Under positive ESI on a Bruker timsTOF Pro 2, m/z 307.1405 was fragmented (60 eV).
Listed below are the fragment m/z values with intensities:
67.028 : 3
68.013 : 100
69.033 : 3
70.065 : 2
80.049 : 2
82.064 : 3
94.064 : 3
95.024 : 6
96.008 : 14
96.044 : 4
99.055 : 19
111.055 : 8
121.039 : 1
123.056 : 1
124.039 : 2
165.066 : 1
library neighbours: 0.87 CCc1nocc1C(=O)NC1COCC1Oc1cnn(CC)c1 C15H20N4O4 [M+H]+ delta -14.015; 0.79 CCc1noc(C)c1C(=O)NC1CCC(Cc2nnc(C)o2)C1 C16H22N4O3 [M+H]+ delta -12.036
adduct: [M+H]+
candidate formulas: C14H18N4O4 (+1.4 ppm), C12H20F2N4OS (+2.1 ppm), C10H22F3N2O3P (+4.0 ppm), C12H23FN4S2 (-5.2 ppm); 28 CHNOPSFCl formulas within 10 ppm
formula: C14H18N4O4
smiles: CCc1nocc1C(=O)NC1COCC1Oc1cnn(C)c1
